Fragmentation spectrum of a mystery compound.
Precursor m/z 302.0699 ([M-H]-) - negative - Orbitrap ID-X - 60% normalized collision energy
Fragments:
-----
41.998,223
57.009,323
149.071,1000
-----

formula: C15H14ClN3O2
smiles: Cc1ccccc1C(=O)NNC(=O)Nc1ccc(Cl)cc1
